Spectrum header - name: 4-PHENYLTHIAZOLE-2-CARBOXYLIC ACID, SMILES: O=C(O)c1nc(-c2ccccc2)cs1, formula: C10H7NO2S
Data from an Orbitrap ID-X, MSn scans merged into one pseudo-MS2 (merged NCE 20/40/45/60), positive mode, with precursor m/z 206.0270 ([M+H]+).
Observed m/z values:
160.0215 100 C9H6NS+
206.0270 77 C10H8NO2S+
89.0385 55
116.0494 26
133.0106 16
151.0211 13
159.0137 8 C9H5NS+
63.0228 8
102.0463 5
107.0491 3
